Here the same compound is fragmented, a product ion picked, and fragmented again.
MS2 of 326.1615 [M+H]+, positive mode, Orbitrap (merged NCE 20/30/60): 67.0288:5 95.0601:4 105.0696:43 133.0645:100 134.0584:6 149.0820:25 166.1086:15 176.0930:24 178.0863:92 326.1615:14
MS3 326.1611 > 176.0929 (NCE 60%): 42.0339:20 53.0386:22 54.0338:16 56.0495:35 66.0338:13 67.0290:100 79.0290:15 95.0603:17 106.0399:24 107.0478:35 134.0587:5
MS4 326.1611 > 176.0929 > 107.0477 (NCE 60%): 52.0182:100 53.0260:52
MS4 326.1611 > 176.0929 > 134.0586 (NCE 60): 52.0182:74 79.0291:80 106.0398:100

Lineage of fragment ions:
C17H20N5O2+ -(C9H10O2)-> C8H10N5+ -(C2H4N)-> C6H6N4+
FORMULA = C17H19N5O2
SMILES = CCc1nn(C)c2n[nH]c(NC(=O)C3CCc4cccc(O)c43)c12
